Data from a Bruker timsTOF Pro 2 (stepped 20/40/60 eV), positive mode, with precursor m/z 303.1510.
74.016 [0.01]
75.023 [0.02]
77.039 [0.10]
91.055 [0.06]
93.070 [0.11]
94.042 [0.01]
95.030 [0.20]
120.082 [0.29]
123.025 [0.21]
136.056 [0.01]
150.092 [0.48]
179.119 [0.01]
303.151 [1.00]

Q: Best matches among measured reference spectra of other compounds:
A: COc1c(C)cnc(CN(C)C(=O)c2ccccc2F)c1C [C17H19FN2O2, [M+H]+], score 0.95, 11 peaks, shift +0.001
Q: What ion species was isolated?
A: [M+H]+
Q: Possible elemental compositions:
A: C17H19FN2O2 (+2.2 ppm), C11H21F3N2O4 (-5.4 ppm), C13H25ClF2O3 (-7.6 ppm), C12H22N4O3S (+8.1 ppm), C12H17F3N6 (-9.8 ppm); 30 CHNOPSFCl formulas within 10 ppm
Q: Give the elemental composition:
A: C17H19FN2O2
Q: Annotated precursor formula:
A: C17H20FN2O2+
Q: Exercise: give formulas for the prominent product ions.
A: 123.025 C7H4FO+; 95.030 C6H4F+; 77.039 C6H5+
Q: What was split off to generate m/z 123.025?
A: C10H16N2O
Q: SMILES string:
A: COc1c(C)cnc(CN(C)C(=O)c2cccc(F)c2)c1C
Q: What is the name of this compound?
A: 3-fluoro-N-[(4-methoxy-3,5-dimethylpyridin-2-yl)methyl]-N-methylbenzamide
